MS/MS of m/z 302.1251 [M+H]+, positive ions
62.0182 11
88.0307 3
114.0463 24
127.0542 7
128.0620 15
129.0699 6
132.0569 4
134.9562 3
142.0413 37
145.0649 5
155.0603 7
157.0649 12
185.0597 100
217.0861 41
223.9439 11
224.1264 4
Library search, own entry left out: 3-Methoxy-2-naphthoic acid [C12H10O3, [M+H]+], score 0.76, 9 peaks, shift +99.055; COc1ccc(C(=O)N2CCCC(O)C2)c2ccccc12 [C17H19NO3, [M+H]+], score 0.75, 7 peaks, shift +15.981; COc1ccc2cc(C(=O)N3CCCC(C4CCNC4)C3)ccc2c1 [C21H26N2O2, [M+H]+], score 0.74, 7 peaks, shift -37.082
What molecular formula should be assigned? C14H15N5O3
How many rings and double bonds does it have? 10
Give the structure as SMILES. COC(=O)C1=C(C)Nc2nnnn2C1c1cccc(OC)c1
MS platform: Orbitrap ID-X, MSn scans merged into one pseudo-MS2
Energy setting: merged NCE 15/20/40/60
